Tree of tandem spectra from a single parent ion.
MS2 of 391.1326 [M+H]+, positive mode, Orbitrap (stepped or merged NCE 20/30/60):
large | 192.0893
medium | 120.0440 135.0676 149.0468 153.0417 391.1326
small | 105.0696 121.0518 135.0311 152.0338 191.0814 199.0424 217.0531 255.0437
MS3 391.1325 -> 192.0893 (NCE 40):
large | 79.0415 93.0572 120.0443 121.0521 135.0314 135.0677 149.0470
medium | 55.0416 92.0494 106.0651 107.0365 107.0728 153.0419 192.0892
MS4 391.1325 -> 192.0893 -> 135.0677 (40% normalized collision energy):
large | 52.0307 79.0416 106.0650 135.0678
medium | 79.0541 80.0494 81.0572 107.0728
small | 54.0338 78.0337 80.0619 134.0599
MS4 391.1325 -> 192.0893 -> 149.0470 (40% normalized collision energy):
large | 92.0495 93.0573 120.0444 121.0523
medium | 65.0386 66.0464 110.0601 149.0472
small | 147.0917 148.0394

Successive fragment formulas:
C19H23N2O5S+ -(C9H11O3S)-> C10H12N2O2+ -(C2H3NO)-> C8H9NO+
C19H23N2O5S+ -(C9H11O3S)-> C10H12N2O2+ -(C2H5N)-> C8H7NO2+
Anyone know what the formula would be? C19H22N2O5S. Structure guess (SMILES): COc1cc(C)c(C)cc1S(=O)(=O)Nc1ccc2c(c1)C(=O)N(C)CCO2.
